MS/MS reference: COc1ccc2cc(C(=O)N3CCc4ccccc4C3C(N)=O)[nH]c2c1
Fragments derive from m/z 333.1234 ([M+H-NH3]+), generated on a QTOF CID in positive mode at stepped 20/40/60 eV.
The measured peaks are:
big peaks (above 30% of base peak) at m/z 174.0555 [C10H8NO2+] 132.0812 [C9H10N+] 119.0498 [C8H7O+].
mid-size peaks (5-30%) at m/z 305.1285 [C19H17N2O2+] 146.0606 [C9H8NO+].
Ion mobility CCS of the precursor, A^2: 178.7
